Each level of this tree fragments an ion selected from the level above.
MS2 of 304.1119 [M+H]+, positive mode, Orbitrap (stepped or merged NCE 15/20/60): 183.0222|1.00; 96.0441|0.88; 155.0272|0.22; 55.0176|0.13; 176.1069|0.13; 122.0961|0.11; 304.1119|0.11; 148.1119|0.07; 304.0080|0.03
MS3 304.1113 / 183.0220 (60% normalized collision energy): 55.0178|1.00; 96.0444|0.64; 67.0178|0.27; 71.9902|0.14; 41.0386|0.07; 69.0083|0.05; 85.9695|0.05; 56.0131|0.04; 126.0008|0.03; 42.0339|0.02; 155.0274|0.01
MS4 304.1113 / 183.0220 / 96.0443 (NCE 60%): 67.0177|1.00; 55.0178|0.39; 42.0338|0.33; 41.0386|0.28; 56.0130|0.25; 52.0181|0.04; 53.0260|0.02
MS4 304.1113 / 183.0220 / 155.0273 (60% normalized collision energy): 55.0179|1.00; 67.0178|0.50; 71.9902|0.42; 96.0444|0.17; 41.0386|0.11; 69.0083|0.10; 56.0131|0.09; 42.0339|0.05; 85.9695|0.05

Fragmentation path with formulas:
C15H18N3O2S+, minus C8H11N gives C7H7N2O2S+, minus CO gives C6H7N2OS+
FORMULA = C15H17N3O2S
SMILES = Cc1ccc(C)c(NC(=O)CSc2nc(=O)cc(C)[nH]2)c1
